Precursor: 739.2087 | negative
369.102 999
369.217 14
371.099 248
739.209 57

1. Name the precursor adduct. [2M-H]-
2. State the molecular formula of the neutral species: C20H19ClN2O3
3. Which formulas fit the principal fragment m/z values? 369.102 C20H18ClN2O3-
4. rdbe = 12
5. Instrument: Bruker timsTOF Pro 2
6. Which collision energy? 20 eV
7. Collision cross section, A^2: 284.3
